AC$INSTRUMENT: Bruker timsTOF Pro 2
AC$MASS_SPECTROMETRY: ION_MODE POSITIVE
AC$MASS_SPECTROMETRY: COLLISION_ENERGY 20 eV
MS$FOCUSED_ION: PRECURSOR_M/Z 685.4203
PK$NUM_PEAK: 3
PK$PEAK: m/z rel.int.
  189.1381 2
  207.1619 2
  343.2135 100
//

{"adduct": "[2M+H]+", "formula": "C19H26N4O2", "fragments": "343.2135 C19H27N4O2+", "smiles": "CCCn1cc(C(=O)NC(C)C(C)NC(=O)c2ccccc2C)cn1"}
